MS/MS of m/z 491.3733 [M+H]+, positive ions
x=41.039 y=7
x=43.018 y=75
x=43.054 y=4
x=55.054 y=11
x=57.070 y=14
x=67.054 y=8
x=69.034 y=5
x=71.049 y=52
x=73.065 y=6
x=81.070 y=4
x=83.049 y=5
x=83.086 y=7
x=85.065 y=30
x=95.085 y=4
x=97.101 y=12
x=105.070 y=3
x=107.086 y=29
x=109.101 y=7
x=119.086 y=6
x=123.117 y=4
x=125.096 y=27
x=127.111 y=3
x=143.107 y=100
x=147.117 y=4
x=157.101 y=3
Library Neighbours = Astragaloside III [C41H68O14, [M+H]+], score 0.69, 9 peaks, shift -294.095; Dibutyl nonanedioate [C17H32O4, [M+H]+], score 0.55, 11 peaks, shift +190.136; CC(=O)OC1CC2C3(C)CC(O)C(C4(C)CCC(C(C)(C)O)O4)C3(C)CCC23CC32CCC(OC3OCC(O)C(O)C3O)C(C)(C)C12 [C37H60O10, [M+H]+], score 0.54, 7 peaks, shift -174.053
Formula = C30H50O5
Precursor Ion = C30H51O5+
Diagnostic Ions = 57.070 = butyl cation
Class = Lipids and lipid-like molecules > Prenol lipids > Terpene glycosides
Np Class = Terpenoids > Triterpenoids
Smiles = C(C)(C)(O)C1CCC(C)(C2C(O)CC3(C)C4CC(O)C5C(C)(C)C(O)CCC56CC46CCC23C)O1
Name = Cycloastragenol
Reported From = Astragalus dissectus, Astragalus mongholicus, Astragalus membranaceus and 18 more
Instrument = Orbitrap ID-X, MSn scans merged into one pseudo-MS2
Collision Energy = NCE 15/20/40/60 merged
